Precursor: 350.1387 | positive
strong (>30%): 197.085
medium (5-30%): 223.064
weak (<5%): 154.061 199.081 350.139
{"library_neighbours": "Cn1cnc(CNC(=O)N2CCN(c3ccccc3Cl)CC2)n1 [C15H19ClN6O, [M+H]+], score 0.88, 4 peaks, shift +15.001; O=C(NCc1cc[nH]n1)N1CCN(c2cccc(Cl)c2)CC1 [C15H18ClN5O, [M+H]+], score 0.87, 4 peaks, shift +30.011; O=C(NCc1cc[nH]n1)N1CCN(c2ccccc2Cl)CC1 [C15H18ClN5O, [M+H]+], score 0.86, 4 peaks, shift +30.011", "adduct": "[M+H]+", "formula": "C16H20ClN5O2", "smiles": "Cc1noc(CCNC(=O)N2CCN(c3ccccc3Cl)CC2)n1", "instrument": "Bruker timsTOF Pro 2", "collision_energy": "20 eV", "ccs": "181.5"}
